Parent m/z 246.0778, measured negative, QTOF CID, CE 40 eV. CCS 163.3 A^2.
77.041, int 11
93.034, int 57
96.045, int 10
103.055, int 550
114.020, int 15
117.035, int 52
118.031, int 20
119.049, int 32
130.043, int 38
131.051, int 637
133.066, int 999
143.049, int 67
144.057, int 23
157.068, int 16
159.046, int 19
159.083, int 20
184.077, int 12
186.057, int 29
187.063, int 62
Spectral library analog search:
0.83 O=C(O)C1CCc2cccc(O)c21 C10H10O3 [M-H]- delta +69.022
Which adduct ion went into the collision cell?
[M-H]-
Proposed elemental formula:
C13H13NO4
Major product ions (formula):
187.063 C11H9NO2-, 143.049 C10H7O-, 133.066 C9H9O-, 131.051 C9H7O-, 103.055 C8H7-
Output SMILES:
Cc1c(C(=O)NC(C)C(=O)O)oc2ccccc12
